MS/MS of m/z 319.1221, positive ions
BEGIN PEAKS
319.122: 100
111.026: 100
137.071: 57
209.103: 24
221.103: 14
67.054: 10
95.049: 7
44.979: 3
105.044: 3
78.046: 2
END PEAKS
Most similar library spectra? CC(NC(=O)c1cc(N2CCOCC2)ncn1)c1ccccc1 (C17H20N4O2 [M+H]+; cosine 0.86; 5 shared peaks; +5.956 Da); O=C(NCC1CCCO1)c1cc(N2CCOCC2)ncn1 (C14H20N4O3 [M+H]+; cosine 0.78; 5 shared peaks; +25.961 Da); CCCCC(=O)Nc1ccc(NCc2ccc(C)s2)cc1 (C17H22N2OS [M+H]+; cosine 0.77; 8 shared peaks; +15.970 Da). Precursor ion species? [M+H]+. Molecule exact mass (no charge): 318.1150. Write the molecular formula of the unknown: C15H18N4O2S. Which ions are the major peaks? 221.103 C10H13N4O2+; 209.103 C9H13N4O2+; 111.026 C6H7S+. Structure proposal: O=C(NCCc1cccs1)c1cc(N2CCOCC2)ncn1. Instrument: Orbitrap ID-X. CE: merged NCE 20/45/60.
